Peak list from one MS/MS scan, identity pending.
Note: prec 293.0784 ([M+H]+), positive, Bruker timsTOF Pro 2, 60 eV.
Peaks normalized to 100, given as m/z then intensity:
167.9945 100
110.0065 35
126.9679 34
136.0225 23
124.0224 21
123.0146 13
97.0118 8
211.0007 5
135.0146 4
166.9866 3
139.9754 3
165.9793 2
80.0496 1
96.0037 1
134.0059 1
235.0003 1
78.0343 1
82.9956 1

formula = C14H16N2OS2
name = N-[(1-ethylcyclopropyl)methyl]-2-(thiophen-3-yl)-1,3-thiazole-5-carboxamide
smiles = CCC1(CNC(=O)c2cnc(-c3ccsc3)s2)CC1
